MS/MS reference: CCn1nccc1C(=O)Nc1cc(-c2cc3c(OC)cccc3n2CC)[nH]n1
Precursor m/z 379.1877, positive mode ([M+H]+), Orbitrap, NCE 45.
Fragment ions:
strong (>30%): 97.076 123.055 213.102 268.095 346.153 361.177 364.164
medium (5-30%): 95.024 283.119 333.146 349.141 350.148
